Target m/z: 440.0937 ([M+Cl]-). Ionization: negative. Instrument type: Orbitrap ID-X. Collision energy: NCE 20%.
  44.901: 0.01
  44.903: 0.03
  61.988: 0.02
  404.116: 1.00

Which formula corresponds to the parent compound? C23H20ClN3O2. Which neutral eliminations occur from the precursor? ClH (hydrogen chloride) to 404.116. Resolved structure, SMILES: O=C(NCC1(c2ccc(Cl)cc2)CC1)c1ccc(NC(=O)c2ccncc2)cc1.
